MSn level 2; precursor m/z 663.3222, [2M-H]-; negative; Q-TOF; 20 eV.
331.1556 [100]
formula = C20H20N4O
precursor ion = C40H39N8O2-
rdbe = 13
